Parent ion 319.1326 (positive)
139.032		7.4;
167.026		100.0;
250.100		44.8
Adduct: [M+H]+
Formula: C16H19ClN4O
Name: 1-{[(2S)-1-(2-chloro-4,5-dimethylbenzoyl)pyrrolidin-2-yl]methyl}-1H-1,2,3-triazole
Smiles: Cc1cc(Cl)c(C(=O)N2CCCC2Cn2ccnn2)cc1C
Instrument: Bruker timsTOF Pro 2
Collision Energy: 40 eV
Ccs: 175.5
